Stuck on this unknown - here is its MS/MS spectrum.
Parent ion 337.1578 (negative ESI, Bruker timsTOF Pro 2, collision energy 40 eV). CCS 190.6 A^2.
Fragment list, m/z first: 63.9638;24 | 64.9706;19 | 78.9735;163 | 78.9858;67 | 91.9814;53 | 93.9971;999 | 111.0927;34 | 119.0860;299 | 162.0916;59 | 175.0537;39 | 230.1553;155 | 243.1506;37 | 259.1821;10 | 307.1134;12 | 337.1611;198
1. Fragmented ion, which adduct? [M-H]-
2. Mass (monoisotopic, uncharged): 338.1664
3. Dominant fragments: 119.0860 C9H11-; 93.9971 CH4NO2S-; 78.9735 HNO2S-
4. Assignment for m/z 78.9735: HNO2S-
5. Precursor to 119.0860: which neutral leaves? C8H14N2O3S
6. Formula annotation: C17H26N2O3S
7. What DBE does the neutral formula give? 6
8. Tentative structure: Cc1cc(C)c(C(=O)N2CCC(CNS(C)(=O)=O)CC2)c(C)c1
